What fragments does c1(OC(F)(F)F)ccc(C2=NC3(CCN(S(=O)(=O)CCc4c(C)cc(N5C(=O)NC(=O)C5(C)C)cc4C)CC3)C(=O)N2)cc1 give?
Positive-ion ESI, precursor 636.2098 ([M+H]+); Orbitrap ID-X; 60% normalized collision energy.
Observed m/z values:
146.0968:6 174.0916:27 188.1436:100 259.1443:53
